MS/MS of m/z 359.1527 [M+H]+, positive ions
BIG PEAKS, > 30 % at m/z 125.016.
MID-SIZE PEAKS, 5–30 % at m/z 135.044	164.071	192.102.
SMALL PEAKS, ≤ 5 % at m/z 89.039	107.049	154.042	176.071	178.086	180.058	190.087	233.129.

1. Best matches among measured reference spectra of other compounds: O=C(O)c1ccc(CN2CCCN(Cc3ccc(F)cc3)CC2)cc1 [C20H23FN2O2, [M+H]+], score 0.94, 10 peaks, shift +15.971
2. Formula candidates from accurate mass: C20H23ClN2O2 (+1.7 ppm), C16H21F3N4S (+4.2 ppm), C13H25F3N4S2 (-5.2 ppm), C13H20ClFN8O (+6.0 ppm); 77 CHNOPSFCl formulas within 10 ppm
3. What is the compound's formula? C20H23ClN2O2
4. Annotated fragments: 192.102 C11H14NO2+; 178.086 C10H12NO2+; 164.071 C9H10NO2+; 135.044 C8H7O2+; 125.016 C7H6Cl+
5. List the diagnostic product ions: 125.016 = chlorobenzyl
6. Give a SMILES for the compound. C1CN(Cc2ccc(C(=O)O)cc2)CCCN1Cc1ccc(Cl)cc1
7. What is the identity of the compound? 4-({4-[(4-chlorophenyl)methyl]-1,4-diazepan-1-yl}methyl)benzoic acid
8. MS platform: Bruker timsTOF Pro 2
9. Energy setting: 40 eV
10. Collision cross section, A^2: 183.3
